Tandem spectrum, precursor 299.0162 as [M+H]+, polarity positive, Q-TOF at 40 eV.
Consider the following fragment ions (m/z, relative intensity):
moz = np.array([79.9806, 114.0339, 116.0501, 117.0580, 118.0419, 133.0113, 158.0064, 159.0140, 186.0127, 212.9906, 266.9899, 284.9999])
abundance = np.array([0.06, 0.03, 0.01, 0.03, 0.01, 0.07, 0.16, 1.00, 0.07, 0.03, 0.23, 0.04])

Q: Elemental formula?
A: C11H10N2O4S2
Q: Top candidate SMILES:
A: COC(=O)c1nc(-c2ccc(S(N)(=O)=O)cc2)cs1
